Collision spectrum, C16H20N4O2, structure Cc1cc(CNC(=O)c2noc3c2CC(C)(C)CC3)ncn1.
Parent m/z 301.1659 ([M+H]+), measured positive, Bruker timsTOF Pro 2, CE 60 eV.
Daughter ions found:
* 77.039  41
* 79.055  31
* 80.050  100 [C5H6N+]
* 91.055  51
* 93.058  17 [C6H7N+]
* 94.053  18 [C5H6N2+]
* 94.066  20 [C6H8N+]
* 95.062  81 [C5H7N2+]
* 105.071  19
* 106.066  17 [C7H8N+]
* 107.061  29 [C6H7N2+]
* 107.073  16 [C7H9N+]
* 108.069  31 [C6H8N2+]
* 122.072  53 [C6H8N3+]
* 123.079  57
* 178.087  33 [C10H12NO2+]
CCS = 178.8
